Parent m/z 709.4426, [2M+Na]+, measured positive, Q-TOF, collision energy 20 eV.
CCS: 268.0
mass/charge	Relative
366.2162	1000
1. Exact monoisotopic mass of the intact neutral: 343.2260
2. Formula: C20H29N3O2
